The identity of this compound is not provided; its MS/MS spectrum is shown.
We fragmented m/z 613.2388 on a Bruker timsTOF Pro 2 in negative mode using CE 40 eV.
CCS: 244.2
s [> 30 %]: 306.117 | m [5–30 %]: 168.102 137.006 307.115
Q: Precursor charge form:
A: [2M-H]-
Q: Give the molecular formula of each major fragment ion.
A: 306.117 C16H20NO3S-, 168.102 C9H14NO2-, 137.006 C7H5OS-
Q: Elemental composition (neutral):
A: C16H21NO3S
Q: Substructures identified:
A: carboxylic acid, amide, pyrrolidine, thiophene
Q: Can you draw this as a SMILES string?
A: O=C(O)C1CC2CCCCC2N1C(=O)CCc1ccsc1
